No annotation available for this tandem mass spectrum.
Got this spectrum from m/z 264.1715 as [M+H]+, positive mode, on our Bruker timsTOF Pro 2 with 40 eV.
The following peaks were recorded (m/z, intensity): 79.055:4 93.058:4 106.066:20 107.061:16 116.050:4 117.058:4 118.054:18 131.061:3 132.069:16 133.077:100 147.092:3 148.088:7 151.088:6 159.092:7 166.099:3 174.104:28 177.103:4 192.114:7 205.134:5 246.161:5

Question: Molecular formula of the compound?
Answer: C14H21N3O2
Question: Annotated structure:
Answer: CCOC1CC(N(C)c2ccnc(C(=O)NC)c2)C1
